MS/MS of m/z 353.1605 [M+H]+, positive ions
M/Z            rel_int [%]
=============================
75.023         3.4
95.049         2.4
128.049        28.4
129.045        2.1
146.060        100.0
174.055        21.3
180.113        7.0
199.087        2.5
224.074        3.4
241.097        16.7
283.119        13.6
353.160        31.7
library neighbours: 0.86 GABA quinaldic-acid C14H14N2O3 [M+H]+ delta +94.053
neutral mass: 352.1535
candidate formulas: C17H22F2N4S (-0.3 ppm), C19H20N4O3 (-0.9 ppm), C12H20N10OS (-2.8 ppm), C14H29ClN4S2 (+2.9 ppm); 29 CHNOPSFCl formulas within 5 ppm
formula: C19H20N4O3
precursor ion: C19H21N4O3+
fragments: 283.119 C15H15N4O2+, 241.097 C14H13N2O2+, 180.113 C9H14N3O+, 128.049 C9H6N+
smiles: CC(C)c1nc(C2CN(C(=O)c3ccc4ccccc4n3)CCO2)no1
instrument: Orbitrap ID-X, MSn scans merged into one pseudo-MS2
collision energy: stepped or merged NCE 20/30/40/60
